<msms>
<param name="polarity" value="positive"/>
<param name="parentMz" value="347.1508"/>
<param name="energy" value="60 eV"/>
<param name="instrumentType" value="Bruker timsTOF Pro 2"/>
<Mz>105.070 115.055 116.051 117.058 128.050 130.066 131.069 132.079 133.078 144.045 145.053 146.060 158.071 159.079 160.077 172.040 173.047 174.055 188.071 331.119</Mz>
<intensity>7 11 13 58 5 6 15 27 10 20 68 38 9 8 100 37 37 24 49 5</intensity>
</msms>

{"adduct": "[M+H]+", "neutral_mass": "346.1430", "precursor_ion": "C20H19N4O2+", "fragments": "188.071 C11H10NO2+, 160.077 C10H10NO+, 117.058 C8H7N+", "formula": "C20H18N4O2", "rdbe": "14", "groups": "amide; lactam; benzene ring; imidazole", "smiles": "CC1(C)C(=O)Nc2ccc(C(=O)Nc3ccc(-c4c[nH]cn4)cc3)cc21"}
